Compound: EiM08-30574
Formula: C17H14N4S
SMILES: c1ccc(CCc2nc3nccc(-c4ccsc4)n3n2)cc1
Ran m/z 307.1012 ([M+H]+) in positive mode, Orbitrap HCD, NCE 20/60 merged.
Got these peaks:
mz: 105.070 130.065 161.017 162.025 175.033 188.028 216.047 307.101
norm. int.: 6 6 6 11 8 4 68 100
assignment: [C8H9+] - - - - - [C10H8N4S+] [C17H15N4S+]
